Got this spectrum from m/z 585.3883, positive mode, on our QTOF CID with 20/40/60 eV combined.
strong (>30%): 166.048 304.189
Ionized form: [2M+Na]+
Give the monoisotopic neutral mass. 281.1991
Neutral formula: C16H27NO3
Q: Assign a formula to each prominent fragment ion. 304.189 C16H27NNaO3+; 166.048 C6H9NNaO3+
Give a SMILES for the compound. CC1CCC(C(C)C)C(OC(=O)CNC(=O)C2CC2)C1
